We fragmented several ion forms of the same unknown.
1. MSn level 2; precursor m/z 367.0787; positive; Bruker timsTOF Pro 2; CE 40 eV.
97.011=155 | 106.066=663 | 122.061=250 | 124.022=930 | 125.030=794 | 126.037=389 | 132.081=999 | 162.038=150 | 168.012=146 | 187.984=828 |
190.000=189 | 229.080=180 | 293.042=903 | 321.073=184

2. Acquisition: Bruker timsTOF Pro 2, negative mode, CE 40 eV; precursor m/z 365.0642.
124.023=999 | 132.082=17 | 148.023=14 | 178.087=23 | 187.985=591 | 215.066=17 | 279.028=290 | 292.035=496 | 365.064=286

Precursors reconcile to 366.0714 from 367.0787 as [M+H]+; 366.0715 from 365.0642 as [M-H]-.
Formula: C16H18N2O4S2
Fragments: from the [M-H]- precursor, 292.035 C13H12N2O2S2-; 279.028 C12H11N2O2S2-; 187.985 C6H6NO2S2-; 124.023 C6H6NS-
Smiles: c1(NS(=O)(=O)c2cnc(C3CC3)s2)ccc(CC(C)C(=O)O)cc1
